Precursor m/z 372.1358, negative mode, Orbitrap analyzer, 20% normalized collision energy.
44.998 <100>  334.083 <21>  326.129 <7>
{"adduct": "[M+HCOO]-", "neutral_mass": "327.1372", "candidate_formulas": "C15H22ClF4N (-0.3 ppm), C8H16F3N9O2 (-0.9 ppm), C21H17N3O (+1.3 ppm), C9H20F2N7O2P (-2.5 ppm), C13H27ClNO4P (+3.0 ppm); 22 CHNOPSFCl formulas within 5 ppm", "formula": "C21H17N3O", "fragments": "326.129 C21H16N3O-", "smiles": "O=C(NCc1cnn2ccccc12)c1ccc(-c2ccccc2)cc1"}
